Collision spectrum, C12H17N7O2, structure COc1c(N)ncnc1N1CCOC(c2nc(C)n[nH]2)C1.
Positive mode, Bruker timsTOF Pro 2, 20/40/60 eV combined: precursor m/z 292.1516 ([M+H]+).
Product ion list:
292.152 100 C12H18N7O2+
152.070 51
167.094 40 C7H11N4O+
151.062 23 C6H7N4O+
111.044 22
137.047 16 C5H5N4O+
233.103 14
277.129 11 C11H15N7O2+
125.058 8
259.118 5 C11H13N7O+
138.056 5
83.049 4
165.077 4 C7H9N4O+
166.085 4
194.081 3
221.115 3 C9H13N6O+
124.051 2 C5H6N3O+
150.054 2
206.092 2
110.072 2 C5H8N3+
